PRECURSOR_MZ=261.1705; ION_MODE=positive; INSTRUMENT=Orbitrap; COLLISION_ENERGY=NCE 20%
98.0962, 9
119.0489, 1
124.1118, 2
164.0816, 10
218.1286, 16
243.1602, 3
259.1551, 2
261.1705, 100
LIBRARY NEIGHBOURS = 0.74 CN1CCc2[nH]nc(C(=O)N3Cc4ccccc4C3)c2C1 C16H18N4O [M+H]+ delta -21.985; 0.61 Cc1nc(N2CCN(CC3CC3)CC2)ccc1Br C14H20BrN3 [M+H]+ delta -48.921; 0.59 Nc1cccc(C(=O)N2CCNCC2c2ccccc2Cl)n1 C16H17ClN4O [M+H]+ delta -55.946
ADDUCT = [M+H]+
FORMULA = C14H20N4O
FRAGMENTS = 218.1286 C12H16N3O+, 164.0816 C8H10N3O+, 98.0962 C6H12N+
SMILES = c1cc(C(=O)N2CCN3CCCCC3C2)nc(C)n1
